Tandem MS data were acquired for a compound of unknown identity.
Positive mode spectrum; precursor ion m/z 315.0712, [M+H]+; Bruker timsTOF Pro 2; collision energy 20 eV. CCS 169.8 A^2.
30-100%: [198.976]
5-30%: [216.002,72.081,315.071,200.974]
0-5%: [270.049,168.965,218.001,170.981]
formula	C13H19BrN2O2
smiles	COc1ccc(Br)cc1CNC(=O)C(N)C(C)C
name	(2S)-2-amino-N-[(5-bromo-2-methoxyphenyl)methyl]-3-methylbutanamide
